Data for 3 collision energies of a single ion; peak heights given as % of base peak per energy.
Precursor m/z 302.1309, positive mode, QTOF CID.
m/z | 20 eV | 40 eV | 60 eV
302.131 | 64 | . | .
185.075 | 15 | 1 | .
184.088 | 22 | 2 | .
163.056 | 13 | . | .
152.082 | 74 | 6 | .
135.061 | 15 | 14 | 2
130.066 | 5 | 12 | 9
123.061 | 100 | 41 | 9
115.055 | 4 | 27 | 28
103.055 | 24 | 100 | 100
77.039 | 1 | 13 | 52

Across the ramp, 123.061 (C8H8F+) is the base peak at the low end and 103.055 (C8H7+) at the high end.
By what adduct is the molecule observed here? [M+H]+. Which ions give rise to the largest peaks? 184.088 C8H11FN3O+, 152.082 C7H10N3O+, 123.061 C8H8F+, 103.055 C8H7+, 77.039 C6H5+. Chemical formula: C16H16FN3O2. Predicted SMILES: CCCc1nc(-c2noc(C(F)Cc3ccccc3)n2)co1. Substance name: 5-(1-fluoro-2-phenylethyl)-3-(2-propyl-1,3-oxazol-4-yl)-1,2,4-oxadiazole.
